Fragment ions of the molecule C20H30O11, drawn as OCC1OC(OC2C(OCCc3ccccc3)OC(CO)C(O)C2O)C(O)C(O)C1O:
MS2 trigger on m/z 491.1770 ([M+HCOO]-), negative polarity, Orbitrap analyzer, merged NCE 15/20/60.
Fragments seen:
{59.0135, 79}(C2H3O2-)  {71.0135, 53}(C3H3O2-)  {85.0291, 25}(C4H5O2-)  {101.0241, 28}(C4H5O3-)  {179.0558, 49}(C6H11O6-)  {221.0658, 37}(C8H13O7-)  {263.0759, 20}(C10H15O8-)  {445.1694, 100}(C20H29O11-)
